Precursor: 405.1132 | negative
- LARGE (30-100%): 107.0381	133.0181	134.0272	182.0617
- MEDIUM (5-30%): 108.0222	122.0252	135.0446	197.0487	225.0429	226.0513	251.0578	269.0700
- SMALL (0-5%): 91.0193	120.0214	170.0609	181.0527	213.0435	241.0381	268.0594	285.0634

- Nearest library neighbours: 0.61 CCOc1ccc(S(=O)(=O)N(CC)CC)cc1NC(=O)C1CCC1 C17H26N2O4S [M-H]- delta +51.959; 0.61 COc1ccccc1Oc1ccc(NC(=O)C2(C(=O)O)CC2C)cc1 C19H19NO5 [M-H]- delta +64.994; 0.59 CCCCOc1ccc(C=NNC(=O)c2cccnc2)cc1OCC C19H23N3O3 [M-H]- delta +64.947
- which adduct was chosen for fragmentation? [M-H]-
- How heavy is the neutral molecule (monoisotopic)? 406.1199
- Molecular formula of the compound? C19H22N2O6S
- Precursor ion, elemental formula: C19H21N2O6S-
- What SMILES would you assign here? CCN(CC)S(=O)(=O)c1ccc(O)c(NC(=O)c2cccc3c2OCCO3)c1
- Instrument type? Bruker timsTOF Pro 2
- Collision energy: 60 eV
- Collision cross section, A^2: 199.1
